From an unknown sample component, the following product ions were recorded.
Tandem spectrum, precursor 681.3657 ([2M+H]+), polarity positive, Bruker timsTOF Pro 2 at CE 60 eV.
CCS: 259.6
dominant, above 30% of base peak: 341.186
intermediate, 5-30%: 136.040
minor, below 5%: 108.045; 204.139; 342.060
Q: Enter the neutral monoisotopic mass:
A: 340.1787
Q: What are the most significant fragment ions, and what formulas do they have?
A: 341.186 C20H25N2O3+; 136.040 C7H6NO2+
Q: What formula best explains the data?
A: C20H24N2O3
Q: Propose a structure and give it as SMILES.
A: COc1ccc(CC2CCN(C(=O)c3ccn(C)c(=O)c3)CC2)cc1
